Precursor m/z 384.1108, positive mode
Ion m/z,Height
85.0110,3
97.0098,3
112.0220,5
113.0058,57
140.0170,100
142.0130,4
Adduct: [M+Na]+
Candidate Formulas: C9H25ClN7O2PS (-0.2 ppm), C14H26Cl2FNO4 (-2.0 ppm), C16H19N5O3S (+2.0 ppm), C14H24N3O4PS (-2.6 ppm); 88 CHNOPSFCl formulas within 10 ppm
Formula: C16H19N5O3S
Fragments: 140.0170 C6H6NOS+; 113.0058 C5H5OS+; 112.0220 C5H6NS+
Groups: amide, tertiary amine, pyrrolidine, thiophene
Smiles: NC(=O)c1csc(CN2CCCC2c2nc(C(=O)NC3CC3)no2)c1
Instrument: Bruker timsTOF Pro 2
Collision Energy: 60 eV
Ccs: 184.4
